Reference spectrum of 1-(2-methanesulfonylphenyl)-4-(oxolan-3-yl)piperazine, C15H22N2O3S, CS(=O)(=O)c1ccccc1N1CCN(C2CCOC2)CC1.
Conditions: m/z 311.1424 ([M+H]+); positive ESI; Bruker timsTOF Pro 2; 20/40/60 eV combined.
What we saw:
mass: 311.143; 283.111; 241.101; 238.078; 198.059; 136.023; 119.073; 118.066; 114.092; 108.046; 104.050; 92.050; 86.061; 71.050
Relative: 1.00; 0.06; 0.05; 0.14; 0.20; 0.02; 0.09; 0.09; 0.05; 0.03; 0.08; 0.08; 0.02; 0.02
Collision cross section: 162.7
